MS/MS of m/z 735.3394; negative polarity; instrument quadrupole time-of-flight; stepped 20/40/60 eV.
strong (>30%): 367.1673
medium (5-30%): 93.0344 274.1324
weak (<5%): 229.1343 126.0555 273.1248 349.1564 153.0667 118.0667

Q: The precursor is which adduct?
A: [2M-H]-
Q: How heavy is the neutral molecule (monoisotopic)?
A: 368.1736
Q: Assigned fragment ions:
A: 367.1673 C21H23N2O4-, 229.1343 C14H17N2O-, 93.0344 C6H5O-
Q: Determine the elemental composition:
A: C21H24N2O4
Q: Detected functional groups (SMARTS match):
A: carboxylic acid; amide; tertiary amine; benzene ring; pyrrolidine
Q: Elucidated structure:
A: O=C(CN1CCCC1C(=O)O)NCc1ccc(COc2ccccc2)cc1
